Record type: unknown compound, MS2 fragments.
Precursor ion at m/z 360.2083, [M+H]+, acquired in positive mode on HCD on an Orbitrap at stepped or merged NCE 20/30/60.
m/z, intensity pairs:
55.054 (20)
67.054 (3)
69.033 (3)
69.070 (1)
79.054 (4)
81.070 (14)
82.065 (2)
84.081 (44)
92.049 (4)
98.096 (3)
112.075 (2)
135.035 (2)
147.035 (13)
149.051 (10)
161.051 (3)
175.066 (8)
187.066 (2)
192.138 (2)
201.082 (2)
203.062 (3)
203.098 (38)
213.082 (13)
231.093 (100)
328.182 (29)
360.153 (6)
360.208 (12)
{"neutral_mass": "359.2009", "precursor_ion": "C20H27FN3O2+", "fragments": "328.182 C19H23FN3O+; 231.093 C13H12FN2O+; 203.098 C12H12FN2+; 84.081 C5H10N+; 55.054 C4H7+", "neutral_losses": "CH4O (methanol) to 328.182", "diagnostic_ions": "84.081 = tetrahydropyridinium (piperidine type)", "formula": "C20H26FN3O2", "rdbe": "9", "groups": "amide, methoxy, aniline nitrogen, nitrile, benzene ring, piperidine, aryl fluoride", "smiles": "COC1CCCC1CNC(=O)C1CCN(c2ccc(C#N)cc2F)CC1"}
